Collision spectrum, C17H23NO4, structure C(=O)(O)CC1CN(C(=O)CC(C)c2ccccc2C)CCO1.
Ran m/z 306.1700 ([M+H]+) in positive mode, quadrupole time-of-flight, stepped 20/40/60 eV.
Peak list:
306.171 -> 358
146.082 -> 495
128.071 -> 251
119.086 -> 999
117.071 -> 131
115.055 -> 28
105.070 -> 36
104.062 -> 33
103.055 -> 56
91.055 -> 183
88.040 -> 32
86.060 -> 104
85.029 -> 29
77.039 -> 23
